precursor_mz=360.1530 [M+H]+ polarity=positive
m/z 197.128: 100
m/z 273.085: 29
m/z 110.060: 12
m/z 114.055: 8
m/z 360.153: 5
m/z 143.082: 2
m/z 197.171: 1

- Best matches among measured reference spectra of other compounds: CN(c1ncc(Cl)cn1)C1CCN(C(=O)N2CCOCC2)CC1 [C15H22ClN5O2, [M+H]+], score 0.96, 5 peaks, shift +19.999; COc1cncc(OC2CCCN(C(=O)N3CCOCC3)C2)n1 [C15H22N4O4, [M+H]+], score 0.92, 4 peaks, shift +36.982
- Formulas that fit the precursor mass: C16H20F3N3O3 (+0.1 ppm), C17H24F2NO3P (-1.3 ppm), C19H22FN3OS (-2.9 ppm); 39 CHNOPSFCl formulas within 5 ppm
- Composition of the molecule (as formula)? C16H20F3N3O3
- Top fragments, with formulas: 273.085 C12H12F3N2O2+; 197.128 C10H17N2O2+; 114.055 C5H8NO2+; 110.060 C6H8NO+
- Output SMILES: O=C(N1CCOCC1)N1CCC(COc2cccc(C(F)(F)F)n2)C1
- Which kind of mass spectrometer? Orbitrap ID-X
- Energy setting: NCE 20%
